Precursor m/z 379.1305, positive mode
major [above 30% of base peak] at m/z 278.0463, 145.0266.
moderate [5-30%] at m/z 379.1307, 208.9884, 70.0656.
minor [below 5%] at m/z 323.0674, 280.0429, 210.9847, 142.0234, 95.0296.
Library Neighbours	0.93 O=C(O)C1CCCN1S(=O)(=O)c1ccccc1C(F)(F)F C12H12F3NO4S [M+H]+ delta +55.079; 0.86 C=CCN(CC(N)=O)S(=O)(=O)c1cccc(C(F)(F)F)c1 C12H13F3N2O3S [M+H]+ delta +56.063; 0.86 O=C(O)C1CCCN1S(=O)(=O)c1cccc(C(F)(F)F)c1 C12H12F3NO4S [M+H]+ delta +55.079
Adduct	[M+H]+
Candidate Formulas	C16H21F3N2O3S (+1.9 ppm), C16H16F2N6O3 (-5.2 ppm), C15H20F6O4 (-8.9 ppm); 136 CHNOPSFCl formulas within 10 ppm
Formula	C16H21F3N2O3S
Groups	amide, sulfonamide, benzene ring, pyrrolidine, trifluoromethyl
Smiles	FC(F)(F)c1ccccc1S(=O)(=O)N1CCCC1C(=O)NC(C)CC
Instrument	Bruker timsTOF Pro 2
Collision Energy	stepped 20/40/60 eV
Ccs	175.8
